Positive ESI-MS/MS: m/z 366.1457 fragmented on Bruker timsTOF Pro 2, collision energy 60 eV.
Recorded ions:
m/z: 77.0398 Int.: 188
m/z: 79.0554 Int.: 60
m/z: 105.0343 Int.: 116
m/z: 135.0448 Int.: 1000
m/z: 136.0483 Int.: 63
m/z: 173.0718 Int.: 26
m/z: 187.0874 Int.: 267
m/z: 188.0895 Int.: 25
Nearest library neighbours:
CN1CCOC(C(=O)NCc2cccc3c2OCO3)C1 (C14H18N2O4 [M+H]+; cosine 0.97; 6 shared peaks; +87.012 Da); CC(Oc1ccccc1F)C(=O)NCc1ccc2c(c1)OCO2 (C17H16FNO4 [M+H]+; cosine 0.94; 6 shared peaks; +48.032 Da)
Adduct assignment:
[M+H]+
Neutral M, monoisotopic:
365.1376
Candidate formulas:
C20H19N3O4 (+2.4 ppm), C11H25ClFN3O7 (+5.3 ppm), C14H28N3O2PS2 (+6.5 ppm); 84 CHNOPSFCl formulas within 10 ppm
Best-fit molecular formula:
C20H19N3O4
What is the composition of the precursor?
C20H20N3O4+
Annotated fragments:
187.0874 C11H11N2O+; 135.0448 C8H7O2+; 105.0343 C7H5O+; 79.0554 C6H7+; 77.0398 C6H5+
Notable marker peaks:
135.0448 = methylenedioxybenzyl or methoxybenzoyl; 77.0398 = phenyl
Annotation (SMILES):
O=C(CCCc1nc2ccccc2c(=O)[nH]1)NCc1ccc2c(c1)OCO2
State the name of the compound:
N-[(1,3-dioxaindan-5-yl)methyl]-4-(4-oxo-3,4-dihydroquinazolin-2-yl)butanamide
